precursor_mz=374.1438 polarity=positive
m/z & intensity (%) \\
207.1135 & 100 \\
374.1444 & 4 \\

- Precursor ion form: [M+H]+
- Which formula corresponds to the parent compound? C15H18F3N5O3
- What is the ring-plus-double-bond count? 8
- Detected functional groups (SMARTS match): amide, pyrazole, trifluoromethyl
- Assigned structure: CCn1nc(C(=O)NCc2nc(C(F)(F)F)no2)c2c1C(C)OC(C)C2
- Instrument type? Bruker timsTOF Pro 2
- Energy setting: 20 eV
- CCS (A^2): 185.5
